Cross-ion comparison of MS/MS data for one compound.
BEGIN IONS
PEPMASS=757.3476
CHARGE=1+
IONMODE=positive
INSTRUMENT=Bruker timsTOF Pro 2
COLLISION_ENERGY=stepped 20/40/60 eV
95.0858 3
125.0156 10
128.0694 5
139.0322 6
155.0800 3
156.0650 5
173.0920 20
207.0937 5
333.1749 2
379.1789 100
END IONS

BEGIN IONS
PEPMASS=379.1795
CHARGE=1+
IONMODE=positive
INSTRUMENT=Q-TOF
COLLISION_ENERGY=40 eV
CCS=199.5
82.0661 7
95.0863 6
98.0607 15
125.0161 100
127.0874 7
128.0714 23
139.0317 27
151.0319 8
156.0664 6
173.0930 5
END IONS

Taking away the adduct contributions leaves 378.1702 from 757.3476 as [2M+H]+, 378.1722 from 379.1795 as [M+H]+.
FORMULA	C20H27ClN2O3
FRAGMENTS	from the [2M+H]+ precursor, 379.1789 C20H28ClN2O3+, 173.0920 C7H13N2O3+, 156.0650 C7H10NO3+, 139.0322 C8H8Cl+, 125.0156 C7H6Cl+
SMILES	O=C(NC(c1cccc(Cl)c1)C1CCCCC1)C1CCC(C(=O)O)NC1
